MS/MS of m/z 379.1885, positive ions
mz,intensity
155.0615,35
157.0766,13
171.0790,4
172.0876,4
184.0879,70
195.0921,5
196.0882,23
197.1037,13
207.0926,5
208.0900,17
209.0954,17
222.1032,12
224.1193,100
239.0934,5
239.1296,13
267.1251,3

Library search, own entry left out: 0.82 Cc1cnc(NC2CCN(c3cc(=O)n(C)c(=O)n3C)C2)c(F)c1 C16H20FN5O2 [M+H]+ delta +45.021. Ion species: [M+H]+. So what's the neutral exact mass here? 378.1804. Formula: C20H22N6O2. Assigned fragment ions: 224.1193 C14H14N3+; 197.1037 C8H13N4O2+; 196.0882 C12H10N3+; 184.0879 C11H10N3+; 155.0615 C10H7N2+. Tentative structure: Cn1c(N2CCC(Nc3ccc(-c4ccncc4)cn3)C2)cc(=O)n(C)c1=O. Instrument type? Bruker timsTOF Pro 2. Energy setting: 60 eV. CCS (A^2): 196.8.
